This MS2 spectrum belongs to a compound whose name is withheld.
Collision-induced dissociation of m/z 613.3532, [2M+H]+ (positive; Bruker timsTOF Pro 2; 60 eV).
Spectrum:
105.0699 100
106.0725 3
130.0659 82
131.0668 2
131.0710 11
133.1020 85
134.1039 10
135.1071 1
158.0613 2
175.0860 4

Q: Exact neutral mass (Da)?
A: 306.1732
Q: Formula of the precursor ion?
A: C40H45N4O2+
Q: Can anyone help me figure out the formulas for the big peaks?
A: 175.0860 C10H11N2O+, 133.1020 C10H13+, 130.0659 C9H8N+, 105.0699 C8H9+
Q: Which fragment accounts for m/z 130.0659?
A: C9H8N+
Q: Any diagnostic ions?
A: 130.0659 = indolylmethyl (quinolinium)
Q: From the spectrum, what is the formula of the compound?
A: C20H22N2O
Q: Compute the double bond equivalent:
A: 11
Q: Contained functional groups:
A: amide, benzene ring, indole
Q: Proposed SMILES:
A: c1cccc2[nH]cc(CC(=O)NC(CC)c3ccc(C)cc3)c12
